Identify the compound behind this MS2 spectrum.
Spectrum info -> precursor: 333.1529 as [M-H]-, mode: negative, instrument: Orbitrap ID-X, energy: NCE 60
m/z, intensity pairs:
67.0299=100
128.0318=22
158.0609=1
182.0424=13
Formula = C17H20F2N4O
Smiles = CC(C(=O)Nc1ccc(F)c(F)c1)N1CCCC(n2cccn2)C1
